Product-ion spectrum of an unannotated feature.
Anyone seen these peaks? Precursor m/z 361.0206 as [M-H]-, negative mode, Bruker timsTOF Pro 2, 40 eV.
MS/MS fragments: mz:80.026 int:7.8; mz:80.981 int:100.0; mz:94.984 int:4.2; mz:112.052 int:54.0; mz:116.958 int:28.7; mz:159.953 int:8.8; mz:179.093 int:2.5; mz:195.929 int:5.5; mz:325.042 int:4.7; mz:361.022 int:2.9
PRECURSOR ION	C12H14ClN4O3S2-
FORMULA	C12H15ClN4O3S2
RDBE	7
GROUPS	methoxy, sulfonamide, thiophene, aryl chloride
SMILES	COCc1nc2n(n1)CCCC2NS(=O)(=O)c1ccc(Cl)s1
